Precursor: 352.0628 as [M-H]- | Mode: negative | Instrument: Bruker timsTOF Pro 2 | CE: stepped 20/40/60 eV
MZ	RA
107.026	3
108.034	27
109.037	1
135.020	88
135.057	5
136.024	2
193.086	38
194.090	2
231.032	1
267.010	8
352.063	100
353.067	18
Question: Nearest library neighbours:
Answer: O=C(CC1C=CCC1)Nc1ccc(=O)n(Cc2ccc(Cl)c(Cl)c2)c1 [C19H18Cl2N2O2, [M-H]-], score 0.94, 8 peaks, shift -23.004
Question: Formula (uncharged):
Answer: C16H17Cl2N3O2
Question: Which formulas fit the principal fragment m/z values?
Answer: 267.010 C12H9Cl2N2O-; 193.086 C9H11N3O2-; 135.020 C6H3N2O2-
Question: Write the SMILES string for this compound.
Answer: CC(N)CC(=O)Nc1ccc(=O)n(Cc2ccc(Cl)c(Cl)c2)c1
